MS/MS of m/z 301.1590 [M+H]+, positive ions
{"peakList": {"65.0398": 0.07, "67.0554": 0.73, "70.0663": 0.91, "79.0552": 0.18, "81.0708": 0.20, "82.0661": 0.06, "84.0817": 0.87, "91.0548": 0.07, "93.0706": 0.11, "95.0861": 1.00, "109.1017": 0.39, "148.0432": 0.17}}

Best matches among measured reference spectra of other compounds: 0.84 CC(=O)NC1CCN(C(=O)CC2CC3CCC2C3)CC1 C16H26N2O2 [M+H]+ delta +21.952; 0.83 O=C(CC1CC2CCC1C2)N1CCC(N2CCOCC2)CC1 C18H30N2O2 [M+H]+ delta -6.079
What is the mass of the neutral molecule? 300.1508
Best-fit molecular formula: C14H24N2O3S
Which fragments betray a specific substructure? 70.0663 = pyrrolinium (proline/pyrrolidine immonium)
Structure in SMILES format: NS(=O)(=O)CC1CCCN1C(=O)CC1CC2CCC1C2
Instrument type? Bruker timsTOF Pro 2
Energy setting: 60 eV
